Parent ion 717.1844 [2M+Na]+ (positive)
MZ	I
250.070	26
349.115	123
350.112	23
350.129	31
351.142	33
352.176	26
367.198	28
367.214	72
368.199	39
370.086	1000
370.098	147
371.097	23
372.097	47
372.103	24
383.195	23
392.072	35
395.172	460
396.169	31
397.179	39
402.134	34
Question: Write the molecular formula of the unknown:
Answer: C15H16F3NO5
Question: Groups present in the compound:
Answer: carboxylic acid; amide; benzene ring; morpholine; trifluoromethyl
Question: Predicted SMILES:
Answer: c1ccc(C(=O)N2CC(C)OC(C(F)(F)F)C2)cc1OCC(=O)O
Question: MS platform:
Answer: Bruker timsTOF Pro 2
Question: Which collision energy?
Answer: 20 eV
Question: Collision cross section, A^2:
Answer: 260.7
